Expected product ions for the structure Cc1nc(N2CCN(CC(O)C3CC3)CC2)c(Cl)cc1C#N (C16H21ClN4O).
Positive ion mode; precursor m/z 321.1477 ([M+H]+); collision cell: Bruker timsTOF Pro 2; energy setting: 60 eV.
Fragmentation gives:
S (above 30% of base peak): [123.9955 [C6H3ClN+], 151.0065 [C7H4ClN2+], 167.0373 [C8H8ClN2+], 192.0329 [C9H7ClN3+], 194.0487 [C9H9ClN3+]]
M (5-30%): [96.9845, 115.0294 [C7H3N2+], 158.0721 [C9H8N3+], 168.0336 [C7H7ClN3+], 169.0165, 170.0720 [C10H8N3+], 180.0330 [C8H7ClN3+], 184.0873 [C11H10N3+], 205.0402, 219.0437 [C10H8ClN4+], 220.0642 [C11H11ClN3+]]
CCS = 182.4
